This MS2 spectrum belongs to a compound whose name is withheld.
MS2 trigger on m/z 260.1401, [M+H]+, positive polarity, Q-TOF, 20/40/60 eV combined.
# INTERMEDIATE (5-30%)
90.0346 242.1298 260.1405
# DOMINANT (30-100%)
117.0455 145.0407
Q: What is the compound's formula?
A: C14H17N3O2
Q: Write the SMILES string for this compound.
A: CCC1(O)CCN(C(=O)c2ccc3[nH]ncc3c2)C1
